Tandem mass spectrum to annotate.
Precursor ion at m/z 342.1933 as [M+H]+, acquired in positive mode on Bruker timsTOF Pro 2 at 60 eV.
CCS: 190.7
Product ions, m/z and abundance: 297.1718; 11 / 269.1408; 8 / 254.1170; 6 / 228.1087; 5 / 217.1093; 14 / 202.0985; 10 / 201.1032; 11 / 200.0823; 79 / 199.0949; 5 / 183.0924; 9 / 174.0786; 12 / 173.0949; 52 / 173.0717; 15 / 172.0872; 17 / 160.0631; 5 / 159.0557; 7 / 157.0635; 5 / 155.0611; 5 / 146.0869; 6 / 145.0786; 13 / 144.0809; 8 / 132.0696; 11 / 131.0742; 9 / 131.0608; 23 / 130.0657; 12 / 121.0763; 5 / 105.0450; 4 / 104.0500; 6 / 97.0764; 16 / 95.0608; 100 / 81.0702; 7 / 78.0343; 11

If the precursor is [M+H]+, then M = 342.1933 - 1.0073 = 341.1860 Da.
Tolerance 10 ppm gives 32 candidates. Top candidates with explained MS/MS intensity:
C18H23N5O2 +2.5 ppm, 94%
C13H21F2N9 -8.1 ppm, 88%
C16H22F3N5 +9.7 ppm, 90%
Anyone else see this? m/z 297.1718 fits C17H21N4O+ from C18H23N5O2 but nothing from C16H22F3N5.
Selected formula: C18H23N5O2 (error +2.5 ppm, RDBE 10).
Here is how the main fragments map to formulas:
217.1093 C11H13N4O+, loss of C7H11NO
200.0823 C11H10N3O+, loss of C7H14N2O
172.0872 C10H10N3+, loss of C8H14N2O2
131.0608 C8H7N2+, loss of C10H17N3O2
97.0764 C5H9N2+, loss of C13H15N3O2
95.0608 C5H7N2+, loss of C13H17N3O2
78.0343 C5H4N+, loss of C13H20N4O2
Each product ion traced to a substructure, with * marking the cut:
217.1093 *NC(=O)c1ccc(-n2nc(C)cc2C)nc1
200.0823 *C(=O)c1ccc(-n2nc(C)cc2C)nc1
172.0872 *c1ccc(-n2nc(C)cc2C)nc1
97.0764 *n1nc(C)cc1C
Name: N-(1-carbamoylcyclohexyl)-6-(3,5-dimethyl-1H-pyrazol-1-yl)pyridine-3-carboxamide; Formula: C18H23N5O2; SMILES: Cc1cc(C)n(-c2ccc(C(=O)NC3(C(N)=O)CCCCC3)cn2)n1
